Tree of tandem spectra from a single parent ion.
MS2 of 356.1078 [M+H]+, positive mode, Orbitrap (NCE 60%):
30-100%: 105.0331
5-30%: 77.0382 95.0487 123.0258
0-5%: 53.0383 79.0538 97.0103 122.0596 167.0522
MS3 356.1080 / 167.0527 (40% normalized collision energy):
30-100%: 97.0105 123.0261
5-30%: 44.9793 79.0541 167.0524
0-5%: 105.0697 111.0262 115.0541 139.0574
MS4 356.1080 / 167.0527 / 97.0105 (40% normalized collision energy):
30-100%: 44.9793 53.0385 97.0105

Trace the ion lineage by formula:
C17H23ClNO3S+, minus C8H12ClNO2 gives C9H11OS+, minus C4H6O gives C5H5S+
FORMULA: C17H22ClNO3S
CLASS: Benzene and substituted derivatives / Benzoic acids and derivatives
SMILES: COC(=O)CCCCC1SCC(NC(=O)c2ccccc2)C1Cl
NAME: methyl 5-(4-benzamido-3-chlorothiolan-2-yl)pentanoate
